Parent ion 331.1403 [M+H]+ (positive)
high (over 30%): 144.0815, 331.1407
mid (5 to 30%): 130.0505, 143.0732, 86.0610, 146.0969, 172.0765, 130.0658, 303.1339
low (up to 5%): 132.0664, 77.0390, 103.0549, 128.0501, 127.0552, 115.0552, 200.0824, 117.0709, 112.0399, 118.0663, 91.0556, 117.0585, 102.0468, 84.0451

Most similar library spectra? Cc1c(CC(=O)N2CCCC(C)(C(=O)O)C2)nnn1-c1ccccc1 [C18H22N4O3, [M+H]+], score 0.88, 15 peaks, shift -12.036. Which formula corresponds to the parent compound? C16H18N4O4. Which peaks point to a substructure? 77.0390 = phenyl. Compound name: 4-[2-(5-methyl-1-phenyl-1H-1,2,3-triazol-4-yl)acetyl]morpholine-2-carboxylic acid. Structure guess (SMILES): Cc1c(CC(=O)N2CCOC(C(=O)O)C2)nnn1-c1ccccc1. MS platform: Bruker timsTOF Pro 2. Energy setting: 20/40/60 eV combined. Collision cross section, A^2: 174.0.
